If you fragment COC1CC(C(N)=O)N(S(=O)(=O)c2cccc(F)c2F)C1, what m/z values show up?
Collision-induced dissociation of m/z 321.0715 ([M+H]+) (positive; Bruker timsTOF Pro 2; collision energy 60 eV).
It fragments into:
30-100%: m/z 113.0204
5-30%: m/z 141.0268,176.9822
0-5%: m/z 93.0144,101.0207,129.0157
